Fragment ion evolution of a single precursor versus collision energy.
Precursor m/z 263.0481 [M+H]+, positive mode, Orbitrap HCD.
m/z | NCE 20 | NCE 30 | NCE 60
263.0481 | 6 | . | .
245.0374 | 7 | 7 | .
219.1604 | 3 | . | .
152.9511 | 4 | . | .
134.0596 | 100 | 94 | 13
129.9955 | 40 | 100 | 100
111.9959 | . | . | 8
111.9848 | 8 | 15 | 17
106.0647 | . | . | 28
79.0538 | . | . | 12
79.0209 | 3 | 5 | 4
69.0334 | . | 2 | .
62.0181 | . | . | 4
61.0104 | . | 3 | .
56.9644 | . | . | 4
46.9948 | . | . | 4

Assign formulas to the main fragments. 134.0596 C8H8NO+, 111.9848 C4H2NOS+, 106.0647 C7H8N+, 79.0538 C6H7+. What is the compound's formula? C12H10N2O3S. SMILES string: Cc1cc(NC(=O)c2cscn2)ccc1C(=O)O.
